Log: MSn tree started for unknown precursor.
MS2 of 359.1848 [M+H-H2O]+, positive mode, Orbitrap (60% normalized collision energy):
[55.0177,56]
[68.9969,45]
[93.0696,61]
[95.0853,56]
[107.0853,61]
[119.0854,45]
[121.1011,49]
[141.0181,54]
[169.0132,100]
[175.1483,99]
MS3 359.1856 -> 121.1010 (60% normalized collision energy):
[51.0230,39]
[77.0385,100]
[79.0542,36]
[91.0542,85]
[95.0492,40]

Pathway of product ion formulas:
C21H27O5+ -(C12H14O5)-> C9H13+
Which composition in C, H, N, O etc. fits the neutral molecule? C21H28O6
Class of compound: Organoheterocyclic compounds / Naphthopyrans
Molecular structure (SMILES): CC12CCC3C(C)(C)C(O)CCC3(C)C1Cc1c(oc(C(=O)O)cc1=O)O2
